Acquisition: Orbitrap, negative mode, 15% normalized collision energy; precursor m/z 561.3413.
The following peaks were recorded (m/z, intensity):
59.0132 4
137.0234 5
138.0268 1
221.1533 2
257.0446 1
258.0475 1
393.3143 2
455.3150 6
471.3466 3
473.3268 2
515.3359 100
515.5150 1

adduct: [M+HCOO]-
neutral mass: 516.3451
precursor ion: C32H49O8-
fragments: 515.3359 C31H47O6-; 455.3150 C29H43O4-; 137.0234 C7H5O3-; 59.0132 C2H3O2-
neutral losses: CH2O2 (formic acid from the adduct) to 515.3359
diagnostic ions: 59.0132 = acetate or sugar cross-ring ion
formula: C31H48O6
rdbe: 8
class: Steroids and steroid derivatives / Steroid esters
np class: Terpenoids / Triterpenoids
groups: carboxylic acid, ester, alcohol, steroid-type tetracycle, prenyl
name: fusidic acid
smiles: CC(=O)OC1CC2(C)C(CC(O)C3C4(C)CCC(O)C(C)C4CCC32C)C1=C(CCC=C(C)C)C(=O)O
reported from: Escherichia coli
